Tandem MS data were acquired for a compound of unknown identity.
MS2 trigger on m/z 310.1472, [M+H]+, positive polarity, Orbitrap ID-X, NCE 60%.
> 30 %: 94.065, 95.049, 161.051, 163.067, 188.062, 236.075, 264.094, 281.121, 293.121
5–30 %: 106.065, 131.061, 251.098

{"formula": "C17H16FN5", "smiles": "NCc1ccc(Nc2ncc(F)c(Nc3ccccc3)n2)cc1"}
